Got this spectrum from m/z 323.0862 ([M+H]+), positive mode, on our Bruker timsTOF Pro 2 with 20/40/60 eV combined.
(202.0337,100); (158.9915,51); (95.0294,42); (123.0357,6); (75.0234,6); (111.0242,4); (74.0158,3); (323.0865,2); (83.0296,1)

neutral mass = 322.0787
formula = C15H15FN2O3S
smiles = CN(CC(=O)Nc1ccccc1)S(=O)(=O)c1ccccc1F
